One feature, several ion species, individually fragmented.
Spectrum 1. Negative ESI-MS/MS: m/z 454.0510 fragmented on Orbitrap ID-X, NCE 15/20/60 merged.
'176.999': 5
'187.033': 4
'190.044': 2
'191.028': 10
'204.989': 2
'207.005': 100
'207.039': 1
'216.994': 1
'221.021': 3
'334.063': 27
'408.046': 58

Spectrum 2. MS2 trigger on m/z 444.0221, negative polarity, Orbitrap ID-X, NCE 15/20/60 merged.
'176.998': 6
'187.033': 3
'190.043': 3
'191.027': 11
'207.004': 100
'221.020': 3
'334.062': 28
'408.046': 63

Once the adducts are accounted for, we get 409.0528 from 454.0510 as [M+HCOO]-; 409.0527 from 444.0221 as [M+Cl]-.
formula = C18H14F3N3OS2
fragments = from the [M+HCOO]- precursor, 408.046 C18H13F3N3OS2-
smiles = O=C(CSc1ncnc2sc3c(c12)CCC3)Nc1cccc(C(F)(F)F)c1
name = 2-(6,7-dihydro-5H-cyclopenta[4,5]thieno[2,3-d]pyrimidin-4-ylsulfanyl)-N-[3-(trifluoromethyl)phenyl]acetamide
